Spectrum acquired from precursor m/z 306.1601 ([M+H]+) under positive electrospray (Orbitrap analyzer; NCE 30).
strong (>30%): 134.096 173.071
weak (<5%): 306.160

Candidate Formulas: C19H19N3O (0.0 ppm), C13H24ClF4N (-1.7 ppm), C16H20FN3O2 (-3.7 ppm), C7H22F2N7O2P (-4.1 ppm); 10 CHNOPSFCl formulas within 5 ppm
Formula: C19H19N3O
Rdbe: 12
Smiles: Cc1cccc(N2CC(c3nc4ccccc4[nH]3)CC2=O)c1C
